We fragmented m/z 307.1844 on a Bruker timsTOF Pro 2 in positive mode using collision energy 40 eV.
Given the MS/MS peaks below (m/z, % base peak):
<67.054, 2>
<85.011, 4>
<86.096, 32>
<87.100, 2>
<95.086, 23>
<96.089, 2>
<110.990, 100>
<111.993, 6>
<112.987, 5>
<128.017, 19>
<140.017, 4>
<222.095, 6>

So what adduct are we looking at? [M+H]+. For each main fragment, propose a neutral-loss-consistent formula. 222.095 C12H16NOS+; 140.017 C6H6NOS+; 128.017 C5H6NOS+; 110.990 C5H3OS+; 95.086 C7H11+; 86.096 C5H12N+; 85.011 C4H5S+. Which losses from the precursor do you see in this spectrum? C5H11N (piperidine) to 222.095. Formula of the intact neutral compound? C17H26N2OS. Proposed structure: C1CCN(C2(CNC(=O)c3cccs3)CCCCC2)CC1.
